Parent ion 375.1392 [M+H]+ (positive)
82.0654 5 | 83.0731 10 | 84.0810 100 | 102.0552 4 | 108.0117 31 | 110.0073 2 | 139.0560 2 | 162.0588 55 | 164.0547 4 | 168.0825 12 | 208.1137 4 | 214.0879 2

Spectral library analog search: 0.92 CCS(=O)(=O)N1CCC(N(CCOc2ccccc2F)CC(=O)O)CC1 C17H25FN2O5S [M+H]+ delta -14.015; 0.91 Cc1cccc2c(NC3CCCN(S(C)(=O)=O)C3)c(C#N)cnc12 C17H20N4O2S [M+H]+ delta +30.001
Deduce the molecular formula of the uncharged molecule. C16H23FN2O5S
Major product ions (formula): 208.1137 C12H15FNO+; 168.0825 C9H11FNO+; 162.0588 C6H12NO2S+; 108.0117 C2H6NO2S+; 102.0552 C4H8NO2+; 84.0810 C5H10N+; 83.0731 C5H9N+; 82.0654 C5H8N+
Best-matching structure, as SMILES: CS(=O)(=O)N1CCC(N(CCOc2ccc(F)cc2)CC(=O)O)CC1
Instrument: Bruker timsTOF Pro 2
Which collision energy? 40 eV
CCS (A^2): 187.2
